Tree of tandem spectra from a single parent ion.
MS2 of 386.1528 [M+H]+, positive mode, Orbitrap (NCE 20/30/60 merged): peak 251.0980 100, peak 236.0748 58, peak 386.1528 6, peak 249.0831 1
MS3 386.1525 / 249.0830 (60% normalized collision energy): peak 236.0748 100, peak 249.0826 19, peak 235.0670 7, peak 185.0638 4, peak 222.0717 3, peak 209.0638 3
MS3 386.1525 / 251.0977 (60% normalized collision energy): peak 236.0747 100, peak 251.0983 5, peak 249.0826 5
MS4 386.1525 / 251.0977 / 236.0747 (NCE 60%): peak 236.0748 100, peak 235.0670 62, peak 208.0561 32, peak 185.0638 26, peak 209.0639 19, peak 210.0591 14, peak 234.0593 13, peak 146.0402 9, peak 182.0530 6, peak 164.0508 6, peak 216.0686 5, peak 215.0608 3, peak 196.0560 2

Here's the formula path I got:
C21H17FN7+, minus C5H7N5 gives C16H10FN2+
C21H17FN7+, minus C5H5N5 gives C16H12FN2+, minus CH3 gives C15H9FN2+
Neutral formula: C21H16FN7
Proposed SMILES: CC(Nc1ncnc2nc[nH]c12)c1cc2ccc(F)cc2nc1-c1ccccn1
